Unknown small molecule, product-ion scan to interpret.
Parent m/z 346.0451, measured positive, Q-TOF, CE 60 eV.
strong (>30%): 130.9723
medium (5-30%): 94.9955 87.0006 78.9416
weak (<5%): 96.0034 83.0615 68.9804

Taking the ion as [M+H]+, the neutral mass is 346.0451 - 1.0073 = 345.0378 Da.
Of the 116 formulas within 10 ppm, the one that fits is C13H16ClN3O2S2 (+1.7 ppm, RDBE 7).
The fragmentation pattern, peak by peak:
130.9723 C5H4ClS+, loss of C8H13N3O2S
96.0034 C5H4S+, loss of C8H13ClN3O2S
94.9955 C5H3S+, loss of C8H14ClN3O2S
83.0615 C4H7N2+, loss of C9H10ClNO2S2
Cleaved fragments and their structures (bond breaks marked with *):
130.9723 *Cc1ccc(Cl)s1
96.0034 *Cc1ccc(*)s1
94.9955 *Cc1ccc(*)s1
83.0615 *c1cnn(C)c1
Verdict: Cn1cc(C2CS(=O)(=O)CCN2Cc2ccc(Cl)s2)cn1 (formula C13H16ClN3O2S2).
